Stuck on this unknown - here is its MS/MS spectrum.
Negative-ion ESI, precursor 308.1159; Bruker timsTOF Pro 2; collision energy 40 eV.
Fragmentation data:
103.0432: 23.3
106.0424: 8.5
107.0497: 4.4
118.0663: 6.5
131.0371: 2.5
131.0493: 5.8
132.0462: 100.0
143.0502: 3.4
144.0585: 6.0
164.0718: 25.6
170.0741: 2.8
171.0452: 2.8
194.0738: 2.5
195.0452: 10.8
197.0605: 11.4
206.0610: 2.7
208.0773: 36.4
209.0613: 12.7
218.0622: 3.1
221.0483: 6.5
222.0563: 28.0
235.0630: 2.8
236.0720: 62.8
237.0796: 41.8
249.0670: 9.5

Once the [M-H]- adduct is accounted for, M = 308.1159 + 1.0073 = 309.1232 Da.
Of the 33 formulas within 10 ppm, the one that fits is C16H15N5O2 (+1.9 ppm, RDBE 12).
Breaking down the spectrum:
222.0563 C14H8NO2-, loss of C2H6N4
208.0773 C14H10NO-, loss of C2H4N4O
164.0718 C9H10NO2-, loss of C7H4N4
132.0462 C8H6NO-, loss of C8H8N4O
103.0432 C7H5N-, loss of C9H9N4O2
What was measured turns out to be COc1ccc(C(=O)Nc2cccc(-c3nnn[nH]3)c2)c(C)c1, i.e. C16H15N5O2.
